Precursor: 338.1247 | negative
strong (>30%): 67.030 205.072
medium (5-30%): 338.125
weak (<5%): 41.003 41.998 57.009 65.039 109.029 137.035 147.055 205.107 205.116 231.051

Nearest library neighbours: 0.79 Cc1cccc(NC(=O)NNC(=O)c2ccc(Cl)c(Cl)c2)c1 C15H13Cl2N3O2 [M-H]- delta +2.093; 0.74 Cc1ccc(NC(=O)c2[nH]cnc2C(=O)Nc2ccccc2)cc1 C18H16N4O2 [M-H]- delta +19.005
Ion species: [M-H]-
Which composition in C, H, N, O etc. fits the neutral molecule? C17H17N5O3
State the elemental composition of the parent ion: C17H16N5O3-
Single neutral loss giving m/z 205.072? C8H7NO
Identify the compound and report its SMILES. Cc1ccc(NC(=O)NNC(=O)c2ccc(Cn3cccn3)o2)cc1
What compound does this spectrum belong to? N-(4-methylphenyl)-2-[5-(1H-pyrazol-1-ylmethyl)-2-furoyl]hydrazinecarboxamide
Instrument: Orbitrap ID-X
CE: stepped or merged NCE 15/20/60
